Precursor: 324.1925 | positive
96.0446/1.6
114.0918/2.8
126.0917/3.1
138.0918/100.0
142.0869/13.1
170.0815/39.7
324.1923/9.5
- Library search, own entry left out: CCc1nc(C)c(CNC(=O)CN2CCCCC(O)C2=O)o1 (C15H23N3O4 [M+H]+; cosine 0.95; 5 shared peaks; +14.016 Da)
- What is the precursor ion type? [M+H]+
- Determine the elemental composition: C16H25N3O4
- Which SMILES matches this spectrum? CCCc1nc(C)c(CNC(=O)CN2CCCCC(O)C2=O)o1
- Instrument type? Bruker timsTOF Pro 2
- Which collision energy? 20 eV
- Collision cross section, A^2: 172.3
